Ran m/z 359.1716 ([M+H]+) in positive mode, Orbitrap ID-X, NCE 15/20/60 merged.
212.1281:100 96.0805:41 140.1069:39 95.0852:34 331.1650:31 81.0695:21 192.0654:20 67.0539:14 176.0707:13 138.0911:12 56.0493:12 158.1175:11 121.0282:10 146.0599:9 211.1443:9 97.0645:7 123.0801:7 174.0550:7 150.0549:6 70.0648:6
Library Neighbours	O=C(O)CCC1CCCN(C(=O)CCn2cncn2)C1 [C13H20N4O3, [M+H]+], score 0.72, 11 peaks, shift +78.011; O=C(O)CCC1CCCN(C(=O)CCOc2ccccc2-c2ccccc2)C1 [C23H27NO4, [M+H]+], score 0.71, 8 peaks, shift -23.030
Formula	C18H22N4O4
Fragments	212.1281 C11H18NO3+, 140.1069 C8H14NO+, 96.0805 C6H10N+
Smiles	O=C(O)CCC1CCCN(C(=O)CCn2nnc3ccccc3c2=O)C1
